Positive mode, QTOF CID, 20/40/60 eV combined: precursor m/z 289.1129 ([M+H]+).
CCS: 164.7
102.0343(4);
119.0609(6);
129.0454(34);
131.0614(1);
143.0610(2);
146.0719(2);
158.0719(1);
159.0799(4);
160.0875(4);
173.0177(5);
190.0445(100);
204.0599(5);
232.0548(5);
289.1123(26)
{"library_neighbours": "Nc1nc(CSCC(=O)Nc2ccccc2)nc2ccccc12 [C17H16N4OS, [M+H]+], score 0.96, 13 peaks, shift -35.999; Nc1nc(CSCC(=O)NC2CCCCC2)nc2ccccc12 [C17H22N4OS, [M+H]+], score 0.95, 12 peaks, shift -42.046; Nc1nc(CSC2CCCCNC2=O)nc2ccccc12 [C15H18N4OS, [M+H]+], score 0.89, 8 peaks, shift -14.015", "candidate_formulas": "C12H23Cl2FO2 (-1.0 ppm), C14H16N4OS (+4.0 ppm), C12H18FN2O3P (+6.0 ppm); 36 CHNOPSFCl formulas within 10 ppm", "formula": "C14H16N4OS", "fragments": "232.0548 C11H10N3OS+, 204.0599 C10H10N3S+, 190.0445 C9H8N3S+, 173.0177 C9H5N2S+, 160.0875 C9H10N3+, 129.0454 C8H5N2+", "smiles": "c12ccccc1nc(CSCC(=O)NCC=C)nc2N"}
